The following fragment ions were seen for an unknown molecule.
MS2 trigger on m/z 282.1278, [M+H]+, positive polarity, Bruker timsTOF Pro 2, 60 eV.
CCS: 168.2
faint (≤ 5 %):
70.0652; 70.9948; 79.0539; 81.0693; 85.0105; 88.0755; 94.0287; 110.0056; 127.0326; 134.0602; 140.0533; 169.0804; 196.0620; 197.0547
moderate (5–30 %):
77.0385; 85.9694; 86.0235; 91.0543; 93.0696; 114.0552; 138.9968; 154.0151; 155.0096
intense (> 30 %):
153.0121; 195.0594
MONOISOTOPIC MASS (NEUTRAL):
281.1198
How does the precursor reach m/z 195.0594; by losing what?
C4H9NO
From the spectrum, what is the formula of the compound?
C13H19N3O2S
Candidate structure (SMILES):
CC1CCc2nc(NC(=O)N3CCC(O)C3)sc2C1
